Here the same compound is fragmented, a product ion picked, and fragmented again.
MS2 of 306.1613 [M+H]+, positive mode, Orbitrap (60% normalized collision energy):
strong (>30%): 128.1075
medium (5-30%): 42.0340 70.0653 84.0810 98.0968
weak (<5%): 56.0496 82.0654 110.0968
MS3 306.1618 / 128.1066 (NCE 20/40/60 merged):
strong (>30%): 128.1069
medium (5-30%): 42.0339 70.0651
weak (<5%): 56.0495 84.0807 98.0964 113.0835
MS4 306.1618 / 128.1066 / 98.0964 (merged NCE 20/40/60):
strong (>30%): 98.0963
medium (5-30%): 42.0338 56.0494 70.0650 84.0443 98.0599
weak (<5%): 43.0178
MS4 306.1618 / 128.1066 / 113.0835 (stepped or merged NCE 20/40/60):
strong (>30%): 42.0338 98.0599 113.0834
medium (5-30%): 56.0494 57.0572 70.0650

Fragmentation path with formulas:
C16H21FN3O2+, minus C9H7FN2O gives C7H14NO+, minus CH2O gives C6H12N+
C16H21FN3O2+, minus C9H7FN2O gives C7H14NO+, minus CH3 gives C6H11NO+
Q: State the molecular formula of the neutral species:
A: C16H20FN3O2
Q: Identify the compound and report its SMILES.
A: Cc1cc(-c2noc(C(C)N3CCOC(C)C3)n2)ccc1F
